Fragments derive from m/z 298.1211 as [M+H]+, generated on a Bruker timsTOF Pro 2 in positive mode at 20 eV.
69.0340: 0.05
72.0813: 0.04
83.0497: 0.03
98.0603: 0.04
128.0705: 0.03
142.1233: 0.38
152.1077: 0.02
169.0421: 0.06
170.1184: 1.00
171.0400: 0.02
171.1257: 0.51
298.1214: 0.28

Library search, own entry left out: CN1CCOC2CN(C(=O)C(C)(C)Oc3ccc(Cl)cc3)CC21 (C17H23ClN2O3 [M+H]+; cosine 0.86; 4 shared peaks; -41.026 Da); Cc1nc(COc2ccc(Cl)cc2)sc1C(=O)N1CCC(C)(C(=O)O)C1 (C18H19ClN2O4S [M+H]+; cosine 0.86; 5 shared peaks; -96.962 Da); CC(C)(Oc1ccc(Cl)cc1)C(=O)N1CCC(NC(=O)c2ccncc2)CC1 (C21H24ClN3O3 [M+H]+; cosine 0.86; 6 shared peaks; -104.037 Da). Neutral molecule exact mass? 297.1132. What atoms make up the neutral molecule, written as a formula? C15H20ClNO3. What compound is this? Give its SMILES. CC(C)(Oc1cccc(Cl)c1)C(=O)NCC1CCOC1.
